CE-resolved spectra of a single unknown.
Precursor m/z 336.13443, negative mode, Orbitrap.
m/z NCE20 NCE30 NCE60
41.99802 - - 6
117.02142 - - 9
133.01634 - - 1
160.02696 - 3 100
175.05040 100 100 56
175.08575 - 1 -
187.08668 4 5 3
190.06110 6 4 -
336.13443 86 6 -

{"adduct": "[M-H]-", "formula": "C19H19N3O3", "smiles": "COc1ccc(C(=O)Nc2nnc(Cc3ccc(C)cc3C)o2)cc1"}
